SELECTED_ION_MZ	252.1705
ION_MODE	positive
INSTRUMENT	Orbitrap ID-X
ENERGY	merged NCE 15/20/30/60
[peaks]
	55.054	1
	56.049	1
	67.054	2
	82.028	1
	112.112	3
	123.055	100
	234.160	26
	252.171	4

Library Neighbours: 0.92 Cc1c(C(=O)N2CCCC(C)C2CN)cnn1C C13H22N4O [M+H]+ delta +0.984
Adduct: [M+H]+
Neutral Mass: 251.1634
Formula: C13H21N3O2
Fragments: 234.160 C13H20N3O+; 123.055 C6H7N2O+
Smiles: C1CCC(C)(O)CCN1C(=O)c1cnn(C)c1C
